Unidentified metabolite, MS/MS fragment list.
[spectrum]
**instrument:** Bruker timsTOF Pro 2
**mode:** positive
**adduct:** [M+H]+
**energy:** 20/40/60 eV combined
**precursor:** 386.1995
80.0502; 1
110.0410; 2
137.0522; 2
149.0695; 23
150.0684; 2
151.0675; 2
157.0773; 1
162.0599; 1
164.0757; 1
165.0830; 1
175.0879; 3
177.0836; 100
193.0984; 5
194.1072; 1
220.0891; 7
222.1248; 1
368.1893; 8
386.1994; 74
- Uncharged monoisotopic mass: 385.1914
- Parent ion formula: C20H25FN5O2+
- Main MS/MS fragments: 368.1893 C20H23FN5O+; 220.0891 C11H11FN3O+; 193.0984 C10H13N2O2+; 177.0836 C10H10FN2+; 149.0695 C8H9N2O+
- Loss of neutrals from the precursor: H2O (water) to 368.1893
- Write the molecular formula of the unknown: C20H24FN5O2
- From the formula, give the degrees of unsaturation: 11
- Notes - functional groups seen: amide; benzene ring; imidazole; pyrazole; aryl fluoride
- Propose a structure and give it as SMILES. CC1Cc2c(nn(C)c2C(=O)NCCc2nc3c(F)cccc3n2C)C(C)O1
